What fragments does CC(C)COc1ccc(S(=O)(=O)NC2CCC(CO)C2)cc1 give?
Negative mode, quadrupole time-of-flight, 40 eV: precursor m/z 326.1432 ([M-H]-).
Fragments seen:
strong (>30%): 107.038 108.022 155.989 171.000 228.071 326.145
medium (5-30%): 92.027 112.077 119.050 146.061 147.068 205.110 224.037 238.054 324.129
weak (<5%): 63.963 133.066 175.100 210.022 252.070
CCS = 186.2
